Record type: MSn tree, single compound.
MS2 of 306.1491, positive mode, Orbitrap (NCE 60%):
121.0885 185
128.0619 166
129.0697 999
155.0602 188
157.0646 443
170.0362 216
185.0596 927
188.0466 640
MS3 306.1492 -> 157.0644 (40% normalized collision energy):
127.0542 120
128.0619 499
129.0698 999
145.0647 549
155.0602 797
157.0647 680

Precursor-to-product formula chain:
C20H20NO2+ -(C9H11NO)-> C11H9O+
Selected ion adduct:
[M+H]+
Determine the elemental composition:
C20H19NO2
Structural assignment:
COc1c(C(=O)Nc2ccc(C)cc2C)ccc2ccccc12
Substance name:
N-(2,4-dimethylphenyl)-1-methoxy-2-naphthamide
